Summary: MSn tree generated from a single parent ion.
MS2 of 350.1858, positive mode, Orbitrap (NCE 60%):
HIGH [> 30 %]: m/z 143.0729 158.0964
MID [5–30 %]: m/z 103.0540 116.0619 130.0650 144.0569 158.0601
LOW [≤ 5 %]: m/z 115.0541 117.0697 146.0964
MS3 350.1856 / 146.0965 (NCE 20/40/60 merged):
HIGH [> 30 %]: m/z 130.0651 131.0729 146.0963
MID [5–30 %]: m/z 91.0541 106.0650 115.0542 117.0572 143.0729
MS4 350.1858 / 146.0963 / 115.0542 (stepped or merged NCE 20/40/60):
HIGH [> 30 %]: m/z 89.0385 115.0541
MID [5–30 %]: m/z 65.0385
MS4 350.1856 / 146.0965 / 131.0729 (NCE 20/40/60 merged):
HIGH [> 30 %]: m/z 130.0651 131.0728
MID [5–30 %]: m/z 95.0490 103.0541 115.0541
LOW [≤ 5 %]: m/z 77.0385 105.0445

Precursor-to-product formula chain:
C21H24N3O2+, minus C11H12N2O2 gives C10H12N+, minus CH5N gives C9H7+
C21H24N3O2+, minus C11H12N2O2 gives C10H12N+, minus CH3 gives C9H9N+
- In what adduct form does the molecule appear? [M+H]+
- Which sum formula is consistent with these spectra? C21H23N3O2
- In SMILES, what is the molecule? Cc1[nH]c2ccccc2c1CCNCc1ccc(C=CC(=O)NO)cc1
- What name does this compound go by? Panobinostat
